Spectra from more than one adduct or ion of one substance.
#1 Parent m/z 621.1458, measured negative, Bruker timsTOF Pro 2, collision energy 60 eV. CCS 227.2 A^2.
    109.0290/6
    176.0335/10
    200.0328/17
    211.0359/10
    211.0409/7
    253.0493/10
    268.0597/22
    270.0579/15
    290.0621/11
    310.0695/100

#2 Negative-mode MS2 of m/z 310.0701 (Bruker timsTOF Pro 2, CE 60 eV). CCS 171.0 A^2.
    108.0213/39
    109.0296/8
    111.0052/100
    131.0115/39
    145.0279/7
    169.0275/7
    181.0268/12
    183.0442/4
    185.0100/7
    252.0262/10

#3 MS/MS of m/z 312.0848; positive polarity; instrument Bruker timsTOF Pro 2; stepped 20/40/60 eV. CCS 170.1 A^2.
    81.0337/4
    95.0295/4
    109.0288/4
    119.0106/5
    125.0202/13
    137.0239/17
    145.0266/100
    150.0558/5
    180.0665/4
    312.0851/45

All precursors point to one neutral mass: 311.0765 from 621.1458 as [2M-H]-; 311.0774 from 310.0701 as [M-H]-; 311.0775 from 312.0848 as [M+H]+.
formula	C15H12F3NO3
fragments	from the [M-H]- precursor, 145.0279 C7H4F3-; 131.0115 C6H2F3-; 111.0052 C6HF2-; 109.0296 C6H5O2-; 108.0213 C6H4O2-
smiles	CN(Cc1cc(F)c(F)c(F)c1)C(=O)c1cc(O)cc(O)c1
